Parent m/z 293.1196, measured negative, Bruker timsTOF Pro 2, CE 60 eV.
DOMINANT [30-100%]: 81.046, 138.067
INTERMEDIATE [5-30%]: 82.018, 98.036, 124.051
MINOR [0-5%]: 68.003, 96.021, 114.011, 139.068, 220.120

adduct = [M-H]-
candidate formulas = C12H18N6OS (+2.0 ppm), C7H13F3N10 (-2.7 ppm), C13H20F2O5 (-3.4 ppm), C7H18F4N6S (+6.5 ppm), C16H22O3S (-7.1 ppm); 30 CHNOPSFCl formulas within 10 ppm
formula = C12H18N6OS
fragments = 81.046 C4H5N2-
smiles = Cc1cnn(CC(C)NCC(=O)Nc2nnc(C)s2)c1
